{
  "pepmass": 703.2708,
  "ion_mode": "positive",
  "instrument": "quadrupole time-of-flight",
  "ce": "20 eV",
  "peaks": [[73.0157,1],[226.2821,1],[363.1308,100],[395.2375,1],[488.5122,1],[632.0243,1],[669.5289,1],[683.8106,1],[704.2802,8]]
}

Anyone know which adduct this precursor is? [2M+Na]+. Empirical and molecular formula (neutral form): C19H20N2O4. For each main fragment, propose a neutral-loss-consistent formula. 363.1308 C19H20N2NaO4+.
